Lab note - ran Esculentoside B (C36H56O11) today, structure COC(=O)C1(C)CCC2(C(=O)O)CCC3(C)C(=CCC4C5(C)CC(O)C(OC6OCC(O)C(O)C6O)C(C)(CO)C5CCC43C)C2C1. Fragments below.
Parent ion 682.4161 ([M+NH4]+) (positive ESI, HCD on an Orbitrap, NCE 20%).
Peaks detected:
(187.1482 221) | (201.1636 219) | (219.1747 221) | (247.1696 226) | (291.1583 192) | (292.1922 224) | (391.3018 217) | (433.3113 277) | (451.3215 479) | (479.3159 639) | (497.3263 776) | (515.3370 999)
